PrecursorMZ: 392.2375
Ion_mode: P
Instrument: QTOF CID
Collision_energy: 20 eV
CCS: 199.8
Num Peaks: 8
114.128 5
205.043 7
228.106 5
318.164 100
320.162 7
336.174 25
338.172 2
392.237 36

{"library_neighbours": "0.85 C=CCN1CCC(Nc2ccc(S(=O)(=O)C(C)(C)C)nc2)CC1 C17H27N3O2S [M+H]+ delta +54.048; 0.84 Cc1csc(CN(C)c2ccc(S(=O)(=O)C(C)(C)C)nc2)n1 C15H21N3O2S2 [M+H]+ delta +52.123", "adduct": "[M+H]+", "formula": "C21H33N3O2S", "groups": "amide; aniline nitrogen; thioether; benzene ring", "name": "2-[({[2-(tert-butylamino)phenyl]carbamoyl}methyl)sulfanyl]-N-cyclohexyl-N-methylacetamide", "smiles": "CN(C(=O)CSCC(=O)Nc1ccccc1NC(C)(C)C)C1CCCCC1"}
